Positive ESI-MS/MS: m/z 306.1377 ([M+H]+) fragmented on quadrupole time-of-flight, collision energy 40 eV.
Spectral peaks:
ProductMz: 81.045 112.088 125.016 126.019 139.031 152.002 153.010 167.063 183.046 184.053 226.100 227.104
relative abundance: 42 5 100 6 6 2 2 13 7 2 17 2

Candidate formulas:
C8H18F3N5O4 (-2.2 ppm), C16H20ClN3O (+3.1 ppm), C11H17F6N3 (-7.4 ppm), C9H16F5N5O (+9.6 ppm); 29 CHNOPSFCl formulas within 10 ppm
Which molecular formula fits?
C16H20ClN3O
Do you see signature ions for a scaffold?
125.016 = chlorobenzyl
SMILES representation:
CC(C)C(C(=O)N(C)Cc1c[nH]cn1)c1cccc(Cl)c1
